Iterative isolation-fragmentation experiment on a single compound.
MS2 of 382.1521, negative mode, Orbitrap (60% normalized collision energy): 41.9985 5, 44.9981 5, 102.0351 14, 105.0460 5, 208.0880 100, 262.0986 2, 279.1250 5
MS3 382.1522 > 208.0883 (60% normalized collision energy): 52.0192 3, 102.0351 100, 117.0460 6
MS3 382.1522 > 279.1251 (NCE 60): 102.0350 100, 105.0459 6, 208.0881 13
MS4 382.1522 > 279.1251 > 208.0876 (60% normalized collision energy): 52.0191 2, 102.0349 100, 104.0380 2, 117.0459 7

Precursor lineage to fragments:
C19H20N5O4- -(C6H10N2O4)-> C13H10N3-
C19H20N5O4- -(C3H5NO3)-> C16H15N4O- -(C3H5NO)-> C13H10N3-
ADDUCT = [M+HCOO]-
FORMULA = C18H19N5O2
NAME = N-[4-(1H-indazol-1-yl)phenyl]-3-[(methylcarbamoyl)amino]propanamide
SMILES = CNC(=O)NCCC(=O)Nc1ccc(-n2ncc3ccccc32)cc1
